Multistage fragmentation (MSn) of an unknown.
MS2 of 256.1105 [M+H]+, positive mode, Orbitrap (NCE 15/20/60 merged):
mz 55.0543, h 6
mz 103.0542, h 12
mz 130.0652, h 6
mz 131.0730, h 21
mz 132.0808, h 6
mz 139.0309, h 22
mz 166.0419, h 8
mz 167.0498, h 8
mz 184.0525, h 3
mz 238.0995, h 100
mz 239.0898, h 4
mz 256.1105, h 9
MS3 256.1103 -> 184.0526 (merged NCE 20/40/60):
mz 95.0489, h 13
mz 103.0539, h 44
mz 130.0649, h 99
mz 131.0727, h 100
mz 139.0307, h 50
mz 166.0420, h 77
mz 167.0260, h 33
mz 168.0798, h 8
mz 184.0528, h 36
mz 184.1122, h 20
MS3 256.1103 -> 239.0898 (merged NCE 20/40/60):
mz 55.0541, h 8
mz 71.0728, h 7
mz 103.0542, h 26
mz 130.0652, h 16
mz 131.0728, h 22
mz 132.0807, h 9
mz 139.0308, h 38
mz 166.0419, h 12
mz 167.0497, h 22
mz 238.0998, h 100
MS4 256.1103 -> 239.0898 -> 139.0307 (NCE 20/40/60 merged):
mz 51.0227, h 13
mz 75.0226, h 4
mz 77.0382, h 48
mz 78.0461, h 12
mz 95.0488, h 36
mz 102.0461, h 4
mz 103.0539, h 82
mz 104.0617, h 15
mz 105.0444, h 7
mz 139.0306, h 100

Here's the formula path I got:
C13H19ClNO2+ -(C4H8O)-> C9H11ClNO+
1. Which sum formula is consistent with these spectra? C13H18ClNO2
2. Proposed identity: Radafaxine
3. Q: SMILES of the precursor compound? CC1NC(C)(C)COC1(O)c1cccc(Cl)c1
